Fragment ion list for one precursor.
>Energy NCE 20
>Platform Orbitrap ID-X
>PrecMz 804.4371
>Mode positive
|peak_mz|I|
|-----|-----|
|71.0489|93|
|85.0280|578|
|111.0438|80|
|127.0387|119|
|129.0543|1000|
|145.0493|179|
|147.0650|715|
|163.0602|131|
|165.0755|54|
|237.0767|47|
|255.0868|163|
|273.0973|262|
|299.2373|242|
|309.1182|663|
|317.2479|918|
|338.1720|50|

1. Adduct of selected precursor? [M+NH4]+
2. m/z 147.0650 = C6H11O4+
3. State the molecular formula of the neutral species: C39H62O16
4. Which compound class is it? Steroids and steroid derivatives / Steroidal glycosides
5. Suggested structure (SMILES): CC(=O)C1=CCC2C3CCC4CC(OC5OC(CO)C(OC6OC(C)C(O)C(O)C6O)C(O)C5OC5OC(CO)C(O)C(O)C5O)CCC4(C)C3CCC12C
